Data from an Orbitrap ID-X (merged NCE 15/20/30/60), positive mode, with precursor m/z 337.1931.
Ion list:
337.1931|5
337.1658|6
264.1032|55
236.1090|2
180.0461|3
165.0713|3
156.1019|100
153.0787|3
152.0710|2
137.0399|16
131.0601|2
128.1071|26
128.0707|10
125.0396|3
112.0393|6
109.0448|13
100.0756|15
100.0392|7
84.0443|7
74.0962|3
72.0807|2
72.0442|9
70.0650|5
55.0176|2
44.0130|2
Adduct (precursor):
[M+H]+
Composition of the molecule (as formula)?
C18H25FN2O3
Give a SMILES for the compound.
CCN(CC)C(=O)CCC(=O)N1CCC(Oc2cccc(F)c2)C1
